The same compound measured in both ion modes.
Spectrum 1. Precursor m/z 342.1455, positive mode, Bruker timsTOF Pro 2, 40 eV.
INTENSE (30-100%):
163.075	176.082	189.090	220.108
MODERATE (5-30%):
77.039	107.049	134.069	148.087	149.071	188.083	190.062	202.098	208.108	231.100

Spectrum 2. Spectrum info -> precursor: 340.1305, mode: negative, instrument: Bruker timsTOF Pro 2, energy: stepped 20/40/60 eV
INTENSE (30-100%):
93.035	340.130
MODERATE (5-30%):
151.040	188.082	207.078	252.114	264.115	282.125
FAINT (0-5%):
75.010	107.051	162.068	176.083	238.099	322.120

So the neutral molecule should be 341.1382 from 342.1455 as [M+H]+; 341.1378 from 340.1305 as [M-H]-.
So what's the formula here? C18H19N3O4
Fragment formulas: from the [M-H]- precursor, 282.125 C16H16N3O2-, 264.115 C16H14N3O-, 252.114 C15H14N3O-, 188.082 C10H10N3O-, 93.035 C6H5O-
In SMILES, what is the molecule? Cc1occc1-c1cc(NC(=O)COc2ccccc2)n(CCO)n1
What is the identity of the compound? N-[1-(2-hydroxyethyl)-3-(2-methylfuran-3-yl)-1H-pyrazol-5-yl]-2-phenoxyacetamide
